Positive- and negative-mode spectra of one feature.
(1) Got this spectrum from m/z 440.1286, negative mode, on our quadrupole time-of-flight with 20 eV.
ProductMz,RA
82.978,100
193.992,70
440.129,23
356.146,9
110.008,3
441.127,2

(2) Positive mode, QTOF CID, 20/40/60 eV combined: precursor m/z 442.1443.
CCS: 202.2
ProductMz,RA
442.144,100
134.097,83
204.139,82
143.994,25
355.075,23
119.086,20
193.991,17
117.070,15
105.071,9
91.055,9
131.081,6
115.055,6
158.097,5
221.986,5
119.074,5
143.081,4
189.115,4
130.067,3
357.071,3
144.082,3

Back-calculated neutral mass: 441.1359 from 440.1286 as [M-H]-; 441.1370 from 442.1443 as [M+H]+.
formula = C20H25F2N3O2S2
fragments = from the [M+H]+ precursor, 355.075 C16H17F2N2OS2+, 221.986 C7H6F2NOS2+, 204.139 C13H18NO+, 193.991 C6H6F2NS2+, 189.115 C12H15NO+
smiles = Cc1ccc(C(CN2CCOCC2)NC(=O)Cc2sc(SC(F)F)nc2C)cc1
